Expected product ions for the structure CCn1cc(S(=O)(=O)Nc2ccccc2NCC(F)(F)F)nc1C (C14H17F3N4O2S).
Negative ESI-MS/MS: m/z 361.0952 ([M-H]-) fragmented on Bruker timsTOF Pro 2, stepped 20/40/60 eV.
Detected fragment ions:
109.0769 33 <C6H9N2->; 167.0424 5 <C8H5F2N2->; 173.0388 70 <C6H9N2O2S->; 361.0950 100 <C14H16F3N4O2S->
Ion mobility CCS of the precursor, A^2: 179.4
